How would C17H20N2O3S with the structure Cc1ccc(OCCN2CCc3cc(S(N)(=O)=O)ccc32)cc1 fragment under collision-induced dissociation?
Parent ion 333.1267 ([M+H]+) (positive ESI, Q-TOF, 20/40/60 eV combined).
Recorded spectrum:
strong (>30%): 144.081 [C10H10N+] 145.089 [C10H11N+] 225.070 [C10H13N2O2S+] 333.127 [C17H21N2O3S+]
medium (5-30%): 117.061 130.066 [C9H8N+] 132.082 [C9H10N+] 253.147 [C17H19NO+]
weak (<5%): 91.055 [C7H7+] 103.055 [C8H7+] 134.061 [C8H8NO+] 143.074 [C10H9N+] 198.047 252.140 [C17H18NO+] 268.134
